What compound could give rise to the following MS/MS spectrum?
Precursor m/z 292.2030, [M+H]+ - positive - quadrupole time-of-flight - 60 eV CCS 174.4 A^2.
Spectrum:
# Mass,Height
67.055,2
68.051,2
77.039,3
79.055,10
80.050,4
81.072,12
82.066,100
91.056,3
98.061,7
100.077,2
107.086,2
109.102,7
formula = C16H25N3O2
rdbe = 6
smiles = Cn1cc(OC2CN(CCC3=CCCCC3)CC2O)cn1
name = (3R,4R)-1-[2-(cyclohex-1-en-1-yl)ethyl]-4-[(1-methyl-1H-pyrazol-4-yl)oxy]pyrrolidin-3-ol
